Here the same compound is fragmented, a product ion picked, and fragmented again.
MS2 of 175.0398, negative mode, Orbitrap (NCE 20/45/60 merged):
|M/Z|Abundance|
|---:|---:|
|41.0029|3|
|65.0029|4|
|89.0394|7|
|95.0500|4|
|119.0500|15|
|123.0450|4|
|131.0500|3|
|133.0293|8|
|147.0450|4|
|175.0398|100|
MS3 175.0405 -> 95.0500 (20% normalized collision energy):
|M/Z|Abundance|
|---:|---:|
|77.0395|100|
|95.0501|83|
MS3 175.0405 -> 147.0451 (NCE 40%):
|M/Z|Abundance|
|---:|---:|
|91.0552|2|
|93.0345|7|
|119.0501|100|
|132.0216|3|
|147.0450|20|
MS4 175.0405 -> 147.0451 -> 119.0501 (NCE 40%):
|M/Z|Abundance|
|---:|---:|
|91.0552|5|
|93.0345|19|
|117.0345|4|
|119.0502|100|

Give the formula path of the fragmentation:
C10H7O3- -(CO)-> C9H7O2- -(CO)-> C8H7O-
Adduct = [M-H]-
Formula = C10H8O3
Class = Coumarins and derivatives / Hydroxycoumarins
Name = 4-methylumbelliferone
Smiles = c1(=O)cc(C)c2ccc(O)cc2o1
